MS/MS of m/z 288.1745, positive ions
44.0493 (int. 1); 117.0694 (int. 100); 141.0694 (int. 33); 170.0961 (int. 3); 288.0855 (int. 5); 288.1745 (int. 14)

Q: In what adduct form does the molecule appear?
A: [M+H]+
Q: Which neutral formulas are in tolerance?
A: C13H22F5N (-0.1 ppm), C21H21N (-0.6 ppm), C11H19F2N7 (+0.8 ppm), C13H25N3O2S (+1.7 ppm); 6 CHNOPSFCl formulas within 5 ppm
Q: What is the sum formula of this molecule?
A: C21H21N
Q: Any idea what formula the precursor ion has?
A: C21H22N+
Q: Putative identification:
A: Naftifine
Q: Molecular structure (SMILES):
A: c1(C=CCN(C)Cc2cccc3ccccc23)ccccc1
Q: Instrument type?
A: Orbitrap ID-X
Q: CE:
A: NCE 20
